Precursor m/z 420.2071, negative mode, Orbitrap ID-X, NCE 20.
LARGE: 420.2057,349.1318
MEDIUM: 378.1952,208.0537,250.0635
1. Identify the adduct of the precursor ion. [M-H]-
2. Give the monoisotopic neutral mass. 421.2148
3. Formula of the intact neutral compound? C20H31N5O3S
4. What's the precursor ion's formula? C20H30N5O3S-
5. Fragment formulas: 378.1952 C18H28N5O2S-
6. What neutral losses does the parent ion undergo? C2H2O (ketene) to 378.1952
7. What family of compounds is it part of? N-arylamides
8. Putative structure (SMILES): C(=O)(NCCCC)C1CCN(c2nc(NC(C)=O)c(C(=O)N3CCCC3)s2)CC1
9. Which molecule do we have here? N-BUTYL-1-[4-ACETAMIDO-5-(PYRROLIDINE-1-CARBONYL)-1,3-THIAZOL-2-YL]PIPERIDINE-4-CARBOXAMIDE
